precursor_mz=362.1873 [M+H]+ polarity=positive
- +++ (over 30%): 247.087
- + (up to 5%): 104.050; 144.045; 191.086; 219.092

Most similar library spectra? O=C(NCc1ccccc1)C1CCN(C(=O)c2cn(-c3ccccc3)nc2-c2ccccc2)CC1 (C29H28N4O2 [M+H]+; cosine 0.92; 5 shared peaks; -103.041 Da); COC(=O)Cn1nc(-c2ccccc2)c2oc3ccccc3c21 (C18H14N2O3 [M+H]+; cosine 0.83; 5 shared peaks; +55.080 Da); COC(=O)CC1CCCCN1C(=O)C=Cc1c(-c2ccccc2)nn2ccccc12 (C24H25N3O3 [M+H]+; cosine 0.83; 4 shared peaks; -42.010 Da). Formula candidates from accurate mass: C12H24FN9OS (-2.3 ppm), C22H23N3O2 (+2.8 ppm), C17H29FNO4P (-5.0 ppm), C18H29ClFNO3 (-5.5 ppm); 57 CHNOPSFCl formulas within 10 ppm. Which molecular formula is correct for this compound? C22H23N3O2. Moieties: amide, methoxy, benzene ring, piperidine, pyrazole. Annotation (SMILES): c1ccccc1-c1nn(-c2ccccc2)cc1C(=O)N1CCC(OC)CC1. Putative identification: 1-(1,3-diphenyl-1H-pyrazole-4-carbonyl)-4-methoxypiperidine. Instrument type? Bruker timsTOF Pro 2. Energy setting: 40 eV. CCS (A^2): 191.5.
